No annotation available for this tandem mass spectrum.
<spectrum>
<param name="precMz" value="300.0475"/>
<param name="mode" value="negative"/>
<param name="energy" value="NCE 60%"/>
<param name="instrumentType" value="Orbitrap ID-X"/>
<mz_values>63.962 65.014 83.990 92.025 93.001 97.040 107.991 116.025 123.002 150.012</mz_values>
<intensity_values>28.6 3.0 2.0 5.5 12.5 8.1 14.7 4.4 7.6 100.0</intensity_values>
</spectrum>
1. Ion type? [M-H]-
2. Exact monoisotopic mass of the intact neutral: 301.0555
3. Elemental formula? C11H15N3O3S2
4. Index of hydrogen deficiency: 6
5. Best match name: N-[5-(5-ETHYL-1,3,4-OXADIAZOL-2-YL)-2-METHYLTHIOPHEN-3-YL]ETHANE-1-SULFONAMIDE
6. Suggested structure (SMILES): CCc1nnc(-c2cc(NS(=O)(=O)CC)c(C)s2)o1
